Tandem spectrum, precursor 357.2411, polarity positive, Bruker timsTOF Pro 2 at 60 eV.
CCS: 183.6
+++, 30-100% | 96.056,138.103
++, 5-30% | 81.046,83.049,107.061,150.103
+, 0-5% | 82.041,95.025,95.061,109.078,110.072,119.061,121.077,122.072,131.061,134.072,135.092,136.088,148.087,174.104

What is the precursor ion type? [M+H]+. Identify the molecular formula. C19H28N6O. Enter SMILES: C1CCc2nnc(CNC3CCOC3c3ccnn3CC3CC3)n2CC1.
